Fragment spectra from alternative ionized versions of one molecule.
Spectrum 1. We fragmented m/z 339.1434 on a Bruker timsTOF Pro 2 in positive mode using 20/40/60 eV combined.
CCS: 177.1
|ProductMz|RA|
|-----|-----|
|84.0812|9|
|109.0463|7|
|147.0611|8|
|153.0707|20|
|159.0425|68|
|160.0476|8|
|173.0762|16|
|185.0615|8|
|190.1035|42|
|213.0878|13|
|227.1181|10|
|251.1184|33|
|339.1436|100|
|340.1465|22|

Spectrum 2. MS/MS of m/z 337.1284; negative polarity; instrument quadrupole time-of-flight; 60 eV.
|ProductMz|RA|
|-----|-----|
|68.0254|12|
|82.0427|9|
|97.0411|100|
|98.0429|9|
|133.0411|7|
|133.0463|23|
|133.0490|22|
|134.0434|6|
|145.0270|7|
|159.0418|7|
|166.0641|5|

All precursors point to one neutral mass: 338.1361 from 339.1434 as [M+H]+, 338.1357 from 337.1284 as [M-H]-.
Formula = C16H17F3N4O
Fragments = from the [M-H]- precursor, 159.0418 C8H6F3-; 145.0270 C7H4F3-; 133.0463 C9H6F-; 68.0254 C2H2N3-
Smiles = C(C(=O)NC1CCCC1c1ccccc1C(F)(F)F)n1ccnn1
